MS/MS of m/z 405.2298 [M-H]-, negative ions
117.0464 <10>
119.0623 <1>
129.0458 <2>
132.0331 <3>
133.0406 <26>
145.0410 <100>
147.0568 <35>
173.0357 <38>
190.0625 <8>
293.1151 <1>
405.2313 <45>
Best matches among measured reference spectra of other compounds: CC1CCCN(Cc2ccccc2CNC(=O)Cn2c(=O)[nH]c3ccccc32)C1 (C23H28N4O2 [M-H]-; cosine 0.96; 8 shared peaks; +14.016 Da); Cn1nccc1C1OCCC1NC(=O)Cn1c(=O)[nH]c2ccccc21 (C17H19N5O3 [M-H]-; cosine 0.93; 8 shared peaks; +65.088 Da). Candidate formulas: C24H30N4O2 (+0.5 ppm), C14H28F2N10O2 (+1.5 ppm), C12H33F2N8O3P (-2.6 ppm), C19H30F4N4O (+3.7 ppm), C17H35FN6S2 (+5.4 ppm); 58 CHNOPSFCl formulas within 10 ppm. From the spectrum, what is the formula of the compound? C24H30N4O2. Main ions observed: 190.0625 C9H8N3O2-, 173.0357 C9H5N2O2-, 147.0568 C8H7N2O-, 145.0410 C8H5N2O-, 133.0406 C7H5N2O-, 132.0331 C7H4N2O-, 117.0464 C7H5N2-. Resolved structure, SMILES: C(c1ccccc1CNC(=O)Cn1c(=O)[nH]c2ccccc21)N(C)C1CCCCC1. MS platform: Bruker timsTOF Pro 2. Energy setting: 40 eV. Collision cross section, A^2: 196.5.
